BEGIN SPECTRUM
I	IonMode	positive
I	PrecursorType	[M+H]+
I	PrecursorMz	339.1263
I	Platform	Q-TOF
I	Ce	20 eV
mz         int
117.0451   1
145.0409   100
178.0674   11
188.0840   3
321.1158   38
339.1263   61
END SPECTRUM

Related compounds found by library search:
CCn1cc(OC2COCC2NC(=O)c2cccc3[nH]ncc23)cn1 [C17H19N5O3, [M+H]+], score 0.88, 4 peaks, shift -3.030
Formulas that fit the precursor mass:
C18H15FN4O2 (+3.3 ppm), C11H23N4O4PS (+3.7 ppm), C15H19ClF4N2 (+5.1 ppm), C13H15F5N4O (+7.2 ppm), C16H23N2O2PS (-8.2 ppm); 72 CHNOPSFCl formulas within 10 ppm
Elemental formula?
C18H15FN4O2
Fragment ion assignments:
321.1158 C18H14FN4O+; 178.0674 C10H9FNO+
What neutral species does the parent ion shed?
H2O (water) to 321.1158
Index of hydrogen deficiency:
13
Which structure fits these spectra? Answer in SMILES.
O=C(NC1CCN(c2ccccc2F)C1=O)c1cccc2cn[nH]c12
